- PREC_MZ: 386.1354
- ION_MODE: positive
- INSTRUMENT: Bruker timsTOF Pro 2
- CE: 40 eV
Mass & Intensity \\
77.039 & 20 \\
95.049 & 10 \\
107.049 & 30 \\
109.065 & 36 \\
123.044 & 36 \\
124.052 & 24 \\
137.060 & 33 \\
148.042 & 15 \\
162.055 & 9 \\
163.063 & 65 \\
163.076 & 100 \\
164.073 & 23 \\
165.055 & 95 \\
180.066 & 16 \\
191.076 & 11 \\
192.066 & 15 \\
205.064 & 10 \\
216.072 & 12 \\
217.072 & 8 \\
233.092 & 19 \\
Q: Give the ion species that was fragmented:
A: [M+H]+
Q: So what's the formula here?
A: C19H19N3O6
Q: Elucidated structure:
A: O(C)c1ccc(OCC(=O)Nc2nonc2-c2ccc(OC)c(OC)c2)cc1
Q: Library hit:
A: N-[4-(3,4-dimethoxyphenyl)-1,2,5-oxadiazol-3-yl]-2-(4-methoxyphenoxy)acetamide
